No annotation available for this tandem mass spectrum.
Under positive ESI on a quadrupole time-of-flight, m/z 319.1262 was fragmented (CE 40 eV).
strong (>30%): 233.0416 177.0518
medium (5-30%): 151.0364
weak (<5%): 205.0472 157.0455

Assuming [M+H]+, subtracting the adduct gives 319.1262 - 1.0073 = 318.1189 Da for the neutral.
Mass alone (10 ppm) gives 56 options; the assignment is C17H16F2N2O2, error +3.0 ppm, RDBE 10.
Peak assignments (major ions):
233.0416 C13H7F2O2+, loss of C4H10N2
205.0472 C12H7F2O+, loss of C5H10N2O
177.0518 C11H7F2+, loss of C6H10N2O2
The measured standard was (3R)-1-[4-(2,4-difluorophenoxy)benzoyl]pyrrolidin-3-amine (C17H16F2N2O2), SMILES c1cc(F)cc(F)c1Oc1ccc(C(=O)N2CCC(N)C2)cc1.
